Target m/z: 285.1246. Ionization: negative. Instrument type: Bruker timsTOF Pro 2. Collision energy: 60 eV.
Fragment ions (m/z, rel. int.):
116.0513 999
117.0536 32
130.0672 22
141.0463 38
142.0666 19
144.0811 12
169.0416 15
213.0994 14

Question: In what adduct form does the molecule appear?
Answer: [M-H]-
Question: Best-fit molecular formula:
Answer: C16H18N2O3
Question: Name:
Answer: 1-(1-ethyl-1H-indole-3-carbonyl)pyrrolidine-3-carboxylic acid
Question: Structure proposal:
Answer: CCn1cc(C(=O)N2CCC(C(=O)O)C2)c2ccccc21
